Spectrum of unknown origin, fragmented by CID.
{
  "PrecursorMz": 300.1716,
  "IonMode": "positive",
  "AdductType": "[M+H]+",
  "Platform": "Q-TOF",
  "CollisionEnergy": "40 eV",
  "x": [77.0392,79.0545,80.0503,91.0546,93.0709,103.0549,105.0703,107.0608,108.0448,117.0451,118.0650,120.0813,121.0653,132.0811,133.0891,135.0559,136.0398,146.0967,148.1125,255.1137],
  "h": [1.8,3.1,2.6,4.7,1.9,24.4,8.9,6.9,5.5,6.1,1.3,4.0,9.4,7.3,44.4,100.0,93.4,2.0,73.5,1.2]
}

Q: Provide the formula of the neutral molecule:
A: C17H21N3O2
Q: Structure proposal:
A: Cc1ccc(C(=O)NC(CN(C)C)c2ccccc2)c(=O)[nH]1
